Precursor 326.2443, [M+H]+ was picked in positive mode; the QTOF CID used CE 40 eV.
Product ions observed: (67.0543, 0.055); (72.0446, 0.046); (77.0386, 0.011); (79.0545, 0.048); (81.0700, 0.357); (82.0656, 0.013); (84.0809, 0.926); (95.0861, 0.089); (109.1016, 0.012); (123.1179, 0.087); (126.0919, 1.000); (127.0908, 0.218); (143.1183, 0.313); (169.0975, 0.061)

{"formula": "C17H31N3O3", "groups": "amide, alcohol, urea, piperidine", "smiles": "CC(=O)N1CCC(NC(=O)NCC2(C(C)CCO)CCC2)CC1"}
